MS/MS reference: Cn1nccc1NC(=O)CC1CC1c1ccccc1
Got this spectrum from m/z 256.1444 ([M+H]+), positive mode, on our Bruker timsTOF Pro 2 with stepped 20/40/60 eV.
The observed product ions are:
{81.045, 7%} (C4H5N2+) / {83.048, 7%} (C5H7O+) / {91.054, 20%} (C7H7+) / {96.056, 6%} (C4H6N3+) / {98.072, 67%} (C4H8N3+) / {115.054, 5%} (C9H7+) / {116.062, 5%} (C9H8+) / {117.070, 3%} (C9H9+) / {124.051, 100%} (C5H6N3O+) / {129.070, 2%} (C10H9+) / {131.086, 7%} (C10H11+) / {256.145, 41%} (C15H18N3O+)
